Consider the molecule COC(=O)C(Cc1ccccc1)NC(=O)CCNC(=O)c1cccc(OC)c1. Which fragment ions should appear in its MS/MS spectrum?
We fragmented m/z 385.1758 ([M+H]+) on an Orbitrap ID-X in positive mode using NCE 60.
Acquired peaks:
strong [above 30% of base peak]	135.044 [C8H7O2+]
medium [5-30%]	120.080 [C8H10N+] 121.064 [C8H9O+] 125.059
weak [below 5%]	95.049 [C6H7O+] 107.049 [C7H7O+]
